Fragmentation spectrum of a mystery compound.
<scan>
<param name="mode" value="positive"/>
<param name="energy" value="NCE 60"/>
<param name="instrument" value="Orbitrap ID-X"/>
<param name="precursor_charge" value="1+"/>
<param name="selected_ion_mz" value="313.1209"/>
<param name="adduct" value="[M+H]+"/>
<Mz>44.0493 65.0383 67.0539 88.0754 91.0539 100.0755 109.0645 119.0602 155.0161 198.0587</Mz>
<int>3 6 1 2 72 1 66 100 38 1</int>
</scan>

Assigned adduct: [M+H]+. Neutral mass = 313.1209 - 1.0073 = 312.1136 Da.
Of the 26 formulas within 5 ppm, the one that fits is C14H20N2O4S (-2.4 ppm, RDBE 6).
My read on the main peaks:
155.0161 C7H7O2S+, loss of C7H14N2O2
119.0602 C7H7N2+, loss of C7H14O4S
91.0539 C7H7+, loss of C7H14N2O4S
Likely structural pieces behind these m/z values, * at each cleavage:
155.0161 *S(=O)(=O)c1ccc(C)cc1
91.0539 *c1ccc(C)cc1
What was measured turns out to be Cc1ccc(S(=O)(=O)N(C)CC(=O)N2CCOCC2)cc1, i.e. C14H20N2O4S.
Other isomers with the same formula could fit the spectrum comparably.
